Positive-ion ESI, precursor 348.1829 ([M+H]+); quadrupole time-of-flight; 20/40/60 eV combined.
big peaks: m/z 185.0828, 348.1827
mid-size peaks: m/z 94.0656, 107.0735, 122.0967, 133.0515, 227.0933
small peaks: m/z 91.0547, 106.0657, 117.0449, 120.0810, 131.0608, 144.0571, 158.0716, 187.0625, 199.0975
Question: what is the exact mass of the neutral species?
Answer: 347.1746
Question: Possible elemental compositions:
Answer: C20H21N5O (+2.9 ppm), C14H28F3NO3S (+4.1 ppm), C20H29NS2 (+4.3 ppm), C11H27ClFN5O4 (+5.9 ppm), C19H25NO5 (+6.8 ppm); 38 CHNOPSFCl formulas within 10 ppm
Question: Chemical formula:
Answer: C20H21N5O
Question: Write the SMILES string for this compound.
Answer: Cc1ccc(N(C)C(=O)CCc2c(C)nc3c(C#N)cnn3c2C)cc1
